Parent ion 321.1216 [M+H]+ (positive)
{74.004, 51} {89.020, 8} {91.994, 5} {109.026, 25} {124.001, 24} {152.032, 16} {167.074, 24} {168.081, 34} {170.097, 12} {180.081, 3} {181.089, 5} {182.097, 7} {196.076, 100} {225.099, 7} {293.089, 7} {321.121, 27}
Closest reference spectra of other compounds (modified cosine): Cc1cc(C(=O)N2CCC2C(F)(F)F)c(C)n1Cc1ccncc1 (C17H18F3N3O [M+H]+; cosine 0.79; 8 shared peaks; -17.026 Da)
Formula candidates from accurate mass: C11H23ClF2N2O2S (+2.0 ppm), C17H15F3N2O (+2.1 ppm), C9H19F3N4O3S (+4.1 ppm); 57 CHNOPSFCl formulas within 10 ppm
Candidate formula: C17H15F3N2O
Structure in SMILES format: Cc1c(C(=O)N2CCC2C(F)(F)F)cccc1-c1ccccn1
Instrument: Bruker timsTOF Pro 2
Which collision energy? 40 eV
CCS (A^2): 171.1
